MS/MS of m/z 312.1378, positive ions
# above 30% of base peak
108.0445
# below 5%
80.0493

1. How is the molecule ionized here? [M+H]+
2. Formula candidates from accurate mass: C14H21N3O3S (+0.5 ppm), C19H18FNO2 (-5.3 ppm), C16H22ClNO3 (+5.5 ppm), C14H21F4NS (-8.2 ppm), C13H24Cl2FN3 (-8.4 ppm); 34 CHNOPSFCl formulas within 10 ppm
3. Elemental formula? C14H21N3O3S
4. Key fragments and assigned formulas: 108.0445 C6H6NO+; 80.0493 C5H6N+
5. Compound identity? N-[1-(cyclopropanesulfonyl)piperidin-4-yl]-2-methyl-1H-pyrrole-3-carboxamide
6. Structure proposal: c1cc(C(=O)NC2CCN(S(=O)(=O)C3CC3)CC2)c(C)[nH]1
7. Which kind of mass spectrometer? Bruker timsTOF Pro 2
8. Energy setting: 40 eV
9. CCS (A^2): 168.3
